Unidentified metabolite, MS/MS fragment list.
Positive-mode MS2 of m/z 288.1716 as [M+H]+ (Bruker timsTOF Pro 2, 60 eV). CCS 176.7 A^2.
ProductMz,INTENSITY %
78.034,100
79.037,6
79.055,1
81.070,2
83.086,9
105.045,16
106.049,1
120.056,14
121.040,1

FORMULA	C16H21N3O2
SMILES	CCC(OC1CCCCC1)c1nc(-c2ccccn2)no1
